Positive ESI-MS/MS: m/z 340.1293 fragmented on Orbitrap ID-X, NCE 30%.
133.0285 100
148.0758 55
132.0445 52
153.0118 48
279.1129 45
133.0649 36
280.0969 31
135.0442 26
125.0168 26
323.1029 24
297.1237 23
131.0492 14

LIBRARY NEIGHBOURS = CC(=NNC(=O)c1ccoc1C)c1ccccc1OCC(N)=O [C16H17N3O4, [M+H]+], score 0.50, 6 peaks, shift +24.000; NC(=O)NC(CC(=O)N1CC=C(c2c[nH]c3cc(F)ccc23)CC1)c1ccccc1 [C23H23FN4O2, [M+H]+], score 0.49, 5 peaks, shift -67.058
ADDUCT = [M+H]+
NEUTRAL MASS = 339.1219
FORMULA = C18H17N3O4
SMILES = COc1ccc(C(CC2OC(=O)c3ccccc32)=NNC(N)=O)cc1
